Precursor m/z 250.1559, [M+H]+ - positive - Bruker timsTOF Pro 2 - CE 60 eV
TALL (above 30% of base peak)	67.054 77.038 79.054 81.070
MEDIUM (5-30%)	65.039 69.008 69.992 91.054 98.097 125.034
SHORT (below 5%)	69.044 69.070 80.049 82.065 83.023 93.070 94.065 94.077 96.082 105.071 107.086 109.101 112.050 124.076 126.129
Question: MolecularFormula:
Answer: C13H19N3O2
Question: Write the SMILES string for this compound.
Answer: Cc1cc(NC(=O)N2CCC3(CCC3)CC2)no1
Question: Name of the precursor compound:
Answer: N-(5-methyl-1,2-oxazol-3-yl)-7-azaspiro[3.5]nonane-7-carboxamide
